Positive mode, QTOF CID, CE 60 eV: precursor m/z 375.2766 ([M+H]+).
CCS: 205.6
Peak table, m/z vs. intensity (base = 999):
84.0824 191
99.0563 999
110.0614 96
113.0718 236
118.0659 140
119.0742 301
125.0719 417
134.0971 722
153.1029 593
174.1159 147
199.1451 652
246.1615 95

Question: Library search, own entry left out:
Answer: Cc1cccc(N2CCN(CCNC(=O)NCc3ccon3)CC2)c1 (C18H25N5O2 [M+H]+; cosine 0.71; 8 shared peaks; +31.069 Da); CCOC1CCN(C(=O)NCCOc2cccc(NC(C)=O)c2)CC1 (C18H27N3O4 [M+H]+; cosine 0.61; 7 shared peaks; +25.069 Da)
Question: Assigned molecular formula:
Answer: C21H34N4O2
Question: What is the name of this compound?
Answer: 4-ethoxy-N-{2-[4-(3-methylphenyl)piperazin-1-yl]ethyl}piperidine-1-carboxamide
Question: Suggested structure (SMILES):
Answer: CCOC1CCN(C(=O)NCCN2CCN(c3cccc(C)c3)CC2)CC1
